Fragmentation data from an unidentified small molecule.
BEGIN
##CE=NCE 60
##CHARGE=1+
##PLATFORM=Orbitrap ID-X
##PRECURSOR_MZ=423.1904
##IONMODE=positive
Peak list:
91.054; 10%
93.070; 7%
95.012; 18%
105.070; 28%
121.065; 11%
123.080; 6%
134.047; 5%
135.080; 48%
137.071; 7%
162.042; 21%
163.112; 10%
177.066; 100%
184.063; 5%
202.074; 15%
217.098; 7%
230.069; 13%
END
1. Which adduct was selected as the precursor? [M+H]+
2. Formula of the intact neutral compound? C24H26N2O5
3. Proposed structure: COc1ccc(NC(=O)c2ccco2)cc1NC(=O)COc1cc(C)ccc1C(C)C
4. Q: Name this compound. N-(3-{[(2-isopropyl-5-methylphenoxy)acetyl]amino}-4-methoxyphenyl)-2-furamide
